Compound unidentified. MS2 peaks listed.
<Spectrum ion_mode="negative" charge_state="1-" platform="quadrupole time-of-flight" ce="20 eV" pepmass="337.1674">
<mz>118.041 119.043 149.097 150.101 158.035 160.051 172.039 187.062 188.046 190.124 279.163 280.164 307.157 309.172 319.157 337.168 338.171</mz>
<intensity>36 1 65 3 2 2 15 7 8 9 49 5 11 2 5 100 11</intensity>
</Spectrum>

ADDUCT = [M-H]-
PRECURSOR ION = C19H21N4O2-
FORMULA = C19H22N4O2
GROUPS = amide, benzene ring, pyridine
SMILES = Cc1ccc(C(C)C)cc1OCC(=O)NCc1nnc2ccccn12
